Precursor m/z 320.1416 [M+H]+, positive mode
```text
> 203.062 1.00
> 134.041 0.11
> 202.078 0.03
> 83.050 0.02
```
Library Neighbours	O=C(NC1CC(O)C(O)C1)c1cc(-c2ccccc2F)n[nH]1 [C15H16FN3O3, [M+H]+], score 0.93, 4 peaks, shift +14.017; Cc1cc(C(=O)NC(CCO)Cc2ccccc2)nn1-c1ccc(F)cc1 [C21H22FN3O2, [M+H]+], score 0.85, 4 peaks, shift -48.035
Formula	C16H18FN3O3
Precursor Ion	C16H19FN3O3+
Fragments	203.062 C11H8FN2O+, 202.078 C11H9FN3+
Groups	amide, alcohol, benzene ring, pyrazole, aryl fluoride
Smiles	Cn1nc(C(=O)NC2CCOCC2O)cc1-c1ccc(F)cc1
Name	rac-5-(4-fluorophenyl)-N-[(3R,4S)-3-hydroxyoxan-4-yl]-1-methyl-1H-pyrazole-3-carboxamide
Instrument	Bruker timsTOF Pro 2
Collision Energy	40 eV
